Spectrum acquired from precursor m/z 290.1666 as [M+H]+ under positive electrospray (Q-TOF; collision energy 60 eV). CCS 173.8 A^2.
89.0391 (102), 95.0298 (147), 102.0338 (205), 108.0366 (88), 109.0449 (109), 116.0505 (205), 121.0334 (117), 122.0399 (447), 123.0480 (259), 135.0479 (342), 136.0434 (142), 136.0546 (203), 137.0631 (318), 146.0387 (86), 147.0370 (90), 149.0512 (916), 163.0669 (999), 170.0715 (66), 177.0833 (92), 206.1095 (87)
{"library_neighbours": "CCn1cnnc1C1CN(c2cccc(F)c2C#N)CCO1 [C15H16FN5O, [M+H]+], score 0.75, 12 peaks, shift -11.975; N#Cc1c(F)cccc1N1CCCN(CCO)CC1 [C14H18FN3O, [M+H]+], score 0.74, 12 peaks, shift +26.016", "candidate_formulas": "C16H20FN3O (+1.0 ppm), C13H21F2N3O2 (-3.0 ppm), C19H19N3 (+4.9 ppm), C16H23N3S (-6.7 ppm), C10H22F3N3O3 (-6.9 ppm); 12 CHNOPSFCl formulas within 10 ppm", "formula": "C16H20FN3O", "groups": "amide; aniline nitrogen; nitrile; benzene ring; piperazine; aryl fluoride", "smiles": "CC(C)(C)C(=O)N1CCN(c2ccc(C#N)cc2F)CC1", "name": "4-[4-(2,2-dimethylpropanoyl)piperazin-1-yl]-3-fluorobenzonitrile"}
